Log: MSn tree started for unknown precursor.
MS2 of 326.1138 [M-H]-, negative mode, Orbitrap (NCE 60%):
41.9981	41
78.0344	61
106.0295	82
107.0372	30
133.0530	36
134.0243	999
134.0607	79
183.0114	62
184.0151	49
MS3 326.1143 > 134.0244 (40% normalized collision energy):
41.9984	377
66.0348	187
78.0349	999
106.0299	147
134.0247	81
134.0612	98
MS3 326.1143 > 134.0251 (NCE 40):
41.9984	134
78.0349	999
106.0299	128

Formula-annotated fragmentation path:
C17H16N3O4- -(C10H12N2O2)-> C7H4NO2-
C17H16N3O4- -(C10H12N2O2)-> C7H4NO2-
Q: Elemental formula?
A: C17H17N3O4
Q: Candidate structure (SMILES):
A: NC(=O)COc1ccc(NC(=O)c2cc(C3CC3)[nH]c(=O)c2)cc1
